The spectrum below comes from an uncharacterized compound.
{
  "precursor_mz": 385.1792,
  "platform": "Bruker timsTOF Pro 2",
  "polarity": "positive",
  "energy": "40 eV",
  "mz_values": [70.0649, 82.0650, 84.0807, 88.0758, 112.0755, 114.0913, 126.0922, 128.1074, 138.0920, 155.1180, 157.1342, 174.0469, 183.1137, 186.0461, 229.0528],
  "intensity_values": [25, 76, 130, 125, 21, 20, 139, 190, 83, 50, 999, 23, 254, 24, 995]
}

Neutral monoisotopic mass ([M+H]+): 385.1792 - 1.0073 = 384.1719 Da
formula_candidates=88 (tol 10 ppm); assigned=C19H21FN6O2; error=+2.4 ppm; rdbe=12
Top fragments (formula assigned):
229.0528 C11H6FN4O+, loss of C8H16N2O
183.1137 C9H15N2O2+, loss of C10H7FN4
157.1342 C8H17N2O+, loss of C11H5FN4O
155.1180 C8H15N2O+, loss of C11H7FN4O
128.1074 C7H14NO+, loss of C12H8FN5O
126.0922 C7H12NO+, loss of C12H10FN5O
88.0758 C4H10NO+, loss of C15H12FN5O
84.0807 C5H10N+, loss of C14H12FN5O2; tetrahydropyridinium (piperidine type)
82.0650 C5H8N+, loss of C14H14FN5O2
Substructures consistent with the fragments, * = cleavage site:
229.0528 *C(=O)Nc1ccn(-c2cccc(F)c2C#N)n1
183.1137 *C(=O)N1CCC2OCCN(C)C2C1
157.1342 *N1CCC2OCCN(C)C2C1
155.1180 *N1CCC2OCCN(C)C2C1
Hence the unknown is CN1CCOC2CCN(C(=O)Nc3ccn(-c4cccc(F)c4C#N)n3)CC21, corresponding to C19H21FN6O2.
